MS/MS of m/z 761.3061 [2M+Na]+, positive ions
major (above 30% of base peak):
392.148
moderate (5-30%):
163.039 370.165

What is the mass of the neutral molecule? 369.1576. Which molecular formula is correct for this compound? C21H23NO5. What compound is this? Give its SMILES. O1CCOc2ccc(C(=O)OCC(=O)N(Cc3ccccc3)C(C)C)cc21. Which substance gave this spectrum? [benzyl(propan-2-yl)carbamoyl]methyl 2,3-dihydro-1,4-benzodioxine-6-carboxylate. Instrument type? Bruker timsTOF Pro 2. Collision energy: stepped 20/40/60 eV. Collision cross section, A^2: 275.0.
